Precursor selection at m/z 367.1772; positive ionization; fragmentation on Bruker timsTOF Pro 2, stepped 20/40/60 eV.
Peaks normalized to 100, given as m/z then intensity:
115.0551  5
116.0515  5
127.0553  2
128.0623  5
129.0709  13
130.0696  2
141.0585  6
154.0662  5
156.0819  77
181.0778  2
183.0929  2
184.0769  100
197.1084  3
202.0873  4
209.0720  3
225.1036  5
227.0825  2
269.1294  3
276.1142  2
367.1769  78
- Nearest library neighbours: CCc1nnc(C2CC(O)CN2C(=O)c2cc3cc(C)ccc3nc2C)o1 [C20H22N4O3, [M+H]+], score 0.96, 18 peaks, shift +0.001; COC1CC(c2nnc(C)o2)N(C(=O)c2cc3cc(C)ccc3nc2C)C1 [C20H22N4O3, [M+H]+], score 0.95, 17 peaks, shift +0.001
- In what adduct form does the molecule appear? [M+H]+
- Formulas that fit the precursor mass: C20H22N4O3 (+2.0 ppm), C16H18N10O (+9.3 ppm), C18H29F3S2 (+10.0 ppm); 66 CHNOPSFCl formulas within 10 ppm
- Best-fit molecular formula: C20H22N4O3
- Major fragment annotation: 225.1036 C14H13N2O+; 184.0769 C12H10NO+; 156.0819 C11H10N+; 154.0662 C11H8N+; 141.0585 C10H7N+
- What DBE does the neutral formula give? 12
- Please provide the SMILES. CCc1nnc(C2CC(O)CN2C(=O)c2cc3ccc(C)cc3nc2C)o1
